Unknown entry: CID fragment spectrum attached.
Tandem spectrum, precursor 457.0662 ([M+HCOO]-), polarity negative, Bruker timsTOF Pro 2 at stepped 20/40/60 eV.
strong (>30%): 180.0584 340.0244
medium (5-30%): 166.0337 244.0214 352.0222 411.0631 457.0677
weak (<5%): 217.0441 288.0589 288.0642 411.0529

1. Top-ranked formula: C18H21ClN2O3S2
2. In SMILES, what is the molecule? CC(=O)NCCc1ccc(S(=O)(=O)N2CC(C)(C)c3c(Cl)cccc32)s1
